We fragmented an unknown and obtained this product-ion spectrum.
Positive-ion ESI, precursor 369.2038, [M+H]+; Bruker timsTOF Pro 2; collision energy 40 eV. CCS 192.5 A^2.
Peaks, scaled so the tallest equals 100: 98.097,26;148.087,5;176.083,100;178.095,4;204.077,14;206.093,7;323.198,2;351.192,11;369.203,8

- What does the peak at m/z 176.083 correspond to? C9H10N3O+
- Determine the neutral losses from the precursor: H2O (water) to 351.192
- what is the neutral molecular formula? C19H24N6O2
- Structure, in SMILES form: Cc1nc2cc(=O)[nH]n2c(C)c1CC(=O)N1CCC(Cn2cccn2)CC1
